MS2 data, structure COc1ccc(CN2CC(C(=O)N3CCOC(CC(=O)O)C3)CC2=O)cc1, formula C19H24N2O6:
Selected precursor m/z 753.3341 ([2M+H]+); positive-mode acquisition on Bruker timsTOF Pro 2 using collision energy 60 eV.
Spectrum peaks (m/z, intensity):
STRONG: 121.064 [C8H9O+] | MEDIUM: 240.085 [C11H14NO5+],269.115 [C12H17N2O5+] | WEAK: 240.093,269.118
